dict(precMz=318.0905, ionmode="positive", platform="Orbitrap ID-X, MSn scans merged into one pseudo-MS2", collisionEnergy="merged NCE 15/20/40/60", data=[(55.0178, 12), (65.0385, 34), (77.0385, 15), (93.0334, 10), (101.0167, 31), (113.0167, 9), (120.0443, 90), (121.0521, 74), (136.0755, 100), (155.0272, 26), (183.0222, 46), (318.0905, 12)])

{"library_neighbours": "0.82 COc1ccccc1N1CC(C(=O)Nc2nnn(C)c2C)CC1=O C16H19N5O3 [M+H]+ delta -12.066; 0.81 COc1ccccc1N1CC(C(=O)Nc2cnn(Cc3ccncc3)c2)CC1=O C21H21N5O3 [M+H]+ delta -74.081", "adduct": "[M+H]+", "candidate_formulas": "C15H15N3O3S (-0.6 ppm), C9H14F3N3O6 (-0.8 ppm), C12H19ClF3NOS (+1.3 ppm), C10H10F3N7O2 (-5.0 ppm); 31 CHNOPSFCl formulas within 5 ppm", "formula": "C15H15N3O3S", "fragments": "183.0222 C7H7N2O2S+, 136.0755 C8H10NO+, 121.0521 C7H7NO+, 120.0443 C7H6NO+, 65.0385 C5H5+", "smiles": "C(=O)(Nc1nccs1)C1CC(=O)N(c2ccccc2OC)C1", "name": "1-(2-methoxyphenyl)-5-oxo-N-(1,3-thiazol-2-yl)-3-pyrrolidinecarboxamide"}
